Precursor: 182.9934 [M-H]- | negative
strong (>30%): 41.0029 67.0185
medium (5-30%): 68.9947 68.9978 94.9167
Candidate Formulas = C5H6F2O3S (+0.6 ppm), C7H4O6 (-0.6 ppm), C5H4ClF3N2 (-4.5 ppm)
Formula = C7H4O6
Fragments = 67.0185 C4H3O-
Class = Pyranones and derivatives
Name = Chelidonic acid
Smiles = O=C(O)c1cc(=O)cc(C(=O)O)o1
Reported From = Chelidonium majus
Instrument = Orbitrap ID-X
Collision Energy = NCE 60%
